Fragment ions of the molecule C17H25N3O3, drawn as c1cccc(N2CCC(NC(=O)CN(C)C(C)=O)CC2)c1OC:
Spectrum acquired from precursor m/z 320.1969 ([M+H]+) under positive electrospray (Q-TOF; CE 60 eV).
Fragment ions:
[77.0373,87] [79.0542,42] [84.0457,58] [86.0598,48] [91.0542,113] [93.0338,58] [107.0500,66] [120.0450,999] [121.0522,857] [130.0648,156] [133.0549,91] [134.0597,284] [136.0758,521] [146.0618,101] [147.0697,44] [162.0920,153] [174.0936,250] [174.1005,41] [190.1228,145]
Ion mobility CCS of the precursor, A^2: 175.4
